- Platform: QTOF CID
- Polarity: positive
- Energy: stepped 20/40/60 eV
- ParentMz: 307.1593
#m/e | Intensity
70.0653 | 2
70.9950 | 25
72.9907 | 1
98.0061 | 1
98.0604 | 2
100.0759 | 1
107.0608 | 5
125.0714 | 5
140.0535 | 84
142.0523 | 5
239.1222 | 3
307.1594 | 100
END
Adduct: [M+H]+
Precursor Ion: C15H23N4OS+
Formula: C15H22N4OS
Smiles: CC(C)c1nc(CN2CCOC(Cn3cccn3)C2)cs1
